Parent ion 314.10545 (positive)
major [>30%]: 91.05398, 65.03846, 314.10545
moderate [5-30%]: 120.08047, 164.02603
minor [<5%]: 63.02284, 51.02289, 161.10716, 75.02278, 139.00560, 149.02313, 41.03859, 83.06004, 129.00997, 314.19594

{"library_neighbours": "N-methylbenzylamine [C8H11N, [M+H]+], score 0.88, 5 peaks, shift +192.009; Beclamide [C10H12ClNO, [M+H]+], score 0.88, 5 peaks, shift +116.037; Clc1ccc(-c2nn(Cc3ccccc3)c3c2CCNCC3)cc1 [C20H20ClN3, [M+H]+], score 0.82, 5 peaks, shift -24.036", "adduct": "[M+H]+", "neutral_mass": "313.0982", "candidate_formulas": "C17H16ClN3O (-0.1 ppm), C12H13F2N5O3 (-1.5 ppm), C7H16F5N5OS (-4.5 ppm); 22 CHNOPSFCl formulas within 5 ppm", "formula": "C17H16ClN3O", "diagnostic_ions": "91.05398 = benzyl/tropylium", "groups": "nitrile; urea; benzene ring; aryl chloride", "smiles": "N#CCCN(Cc1ccccc1)C(=O)Nc1ccc(Cl)cc1", "name": "1-benzyl-3-(4-chlorophenyl)-1-(2-cyanoethyl)urea", "instrument": "Orbitrap ID-X, MSn scans merged into one pseudo-MS2", "collision_energy": "NCE 20/30/40/60 merged"}
